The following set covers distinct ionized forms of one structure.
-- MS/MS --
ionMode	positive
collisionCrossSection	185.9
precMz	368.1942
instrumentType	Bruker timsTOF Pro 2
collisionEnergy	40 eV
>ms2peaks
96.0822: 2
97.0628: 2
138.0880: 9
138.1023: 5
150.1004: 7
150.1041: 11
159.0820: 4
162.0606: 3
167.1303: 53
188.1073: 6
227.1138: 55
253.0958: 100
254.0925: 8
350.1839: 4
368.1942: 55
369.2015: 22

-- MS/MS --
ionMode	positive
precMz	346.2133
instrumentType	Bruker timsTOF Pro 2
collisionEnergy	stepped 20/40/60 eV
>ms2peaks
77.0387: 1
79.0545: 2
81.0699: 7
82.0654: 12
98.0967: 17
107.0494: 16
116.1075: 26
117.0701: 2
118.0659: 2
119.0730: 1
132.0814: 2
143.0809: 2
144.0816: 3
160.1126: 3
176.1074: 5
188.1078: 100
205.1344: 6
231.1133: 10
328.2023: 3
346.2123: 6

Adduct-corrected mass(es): 345.2050 from 368.1942 as [M+Na]+; 345.2060 from 346.2133 as [M+H]+.
Elemental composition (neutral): C19H27N3O3
MS2 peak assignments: from the [M+H]+ precursor, 188.1078 C12H14NO+, 116.1075 C6H14NO+, 107.0494 C7H7O+, 98.0967 C6H12N+, 82.0654 C5H8N+
Structure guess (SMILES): C1(O)CCCCC1NC(=O)NCc1ccc(N2CCCCC2=O)cc1
Name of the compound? 3-(2-hydroxycyclohexyl)-1-{[4-(2-oxopiperidin-1-yl)phenyl]methyl}urea
